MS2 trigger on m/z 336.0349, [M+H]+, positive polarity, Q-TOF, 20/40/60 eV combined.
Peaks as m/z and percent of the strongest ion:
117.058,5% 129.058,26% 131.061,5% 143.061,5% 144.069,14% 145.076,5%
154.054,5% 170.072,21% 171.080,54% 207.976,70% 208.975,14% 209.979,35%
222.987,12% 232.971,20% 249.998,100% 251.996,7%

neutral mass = 335.0269
precursor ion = C14H15BrN3O2+
fragments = 249.998 C10H9BrN3+; 207.976 C9H7BrN+; 170.072 C10H8N3+; 129.058 C9H7N+; 117.058 C8H7N+
formula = C14H14BrN3O2
groups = methoxy; benzene ring; indole; aryl bromide
smiles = COCCc1nc(Cc2c[nH]c3ccc(Br)cc23)no1
